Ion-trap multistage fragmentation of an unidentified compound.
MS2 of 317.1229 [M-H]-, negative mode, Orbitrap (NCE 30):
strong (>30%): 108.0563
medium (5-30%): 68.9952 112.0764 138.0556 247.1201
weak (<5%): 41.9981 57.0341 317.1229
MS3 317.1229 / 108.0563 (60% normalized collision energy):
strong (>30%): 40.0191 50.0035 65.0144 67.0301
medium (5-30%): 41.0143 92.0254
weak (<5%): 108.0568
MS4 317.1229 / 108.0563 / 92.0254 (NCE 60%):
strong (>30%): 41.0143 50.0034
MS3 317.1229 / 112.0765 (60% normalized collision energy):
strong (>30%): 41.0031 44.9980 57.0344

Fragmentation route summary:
C13H16F3N4O2-, minus C8H10F3NO2 gives C5H6N3-, minus CH4 gives C4H2N3-
C13H16F3N4O2-, minus C7H6F3N3O gives C6H10NO-
FORMULA	C13H17F3N4O2
SMILES	Cc1nccc(NC(=O)N2CCCC(O)(C(F)(F)F)CC2)n1
